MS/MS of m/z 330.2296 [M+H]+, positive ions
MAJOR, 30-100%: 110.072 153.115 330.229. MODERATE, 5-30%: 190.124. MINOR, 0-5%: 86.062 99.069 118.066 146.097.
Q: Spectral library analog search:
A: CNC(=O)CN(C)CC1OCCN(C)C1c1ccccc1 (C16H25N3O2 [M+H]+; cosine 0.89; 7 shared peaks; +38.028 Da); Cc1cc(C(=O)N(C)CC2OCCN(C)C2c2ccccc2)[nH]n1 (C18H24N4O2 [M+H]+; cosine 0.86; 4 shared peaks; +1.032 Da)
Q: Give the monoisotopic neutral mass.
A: 329.2216
Q: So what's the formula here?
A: C18H27N5O
Q: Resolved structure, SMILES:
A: CCc1nc(CN(C)CC2OCCN(C)C2c2ccccc2)n[nH]1
Q: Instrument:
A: Bruker timsTOF Pro 2
Q: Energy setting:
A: stepped 20/40/60 eV
Q: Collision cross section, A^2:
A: 183.2
